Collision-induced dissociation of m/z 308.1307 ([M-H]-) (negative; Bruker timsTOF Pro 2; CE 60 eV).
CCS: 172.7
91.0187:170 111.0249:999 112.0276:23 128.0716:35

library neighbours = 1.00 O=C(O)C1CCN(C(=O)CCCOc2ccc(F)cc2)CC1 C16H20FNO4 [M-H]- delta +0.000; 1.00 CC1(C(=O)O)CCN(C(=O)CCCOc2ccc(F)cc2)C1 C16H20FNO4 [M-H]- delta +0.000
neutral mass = 309.1376
formula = C16H20FNO4
precursor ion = C16H19FNO4-
fragments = 128.0716 C6H10NO2-, 111.0249 C6H4FO-, 91.0187 C6H3O-
smiles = CC1(C(=O)O)CCN(C(=O)CCCOc2cccc(F)c2)C1
